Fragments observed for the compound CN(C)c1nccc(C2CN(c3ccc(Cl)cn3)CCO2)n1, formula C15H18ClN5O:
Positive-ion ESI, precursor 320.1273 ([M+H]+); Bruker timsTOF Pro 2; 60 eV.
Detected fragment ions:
major (> 30 %): 111.9955 [C5H3ClN+]; 155.0375 [C7H8ClN2+] | moderate (5–30 %): 119.0609 [C7H7N2+]; 124.0874 [C6H10N3+]; 122.0718 [C6H8N3+]; 128.0267; 76.0188 [C5H2N+]
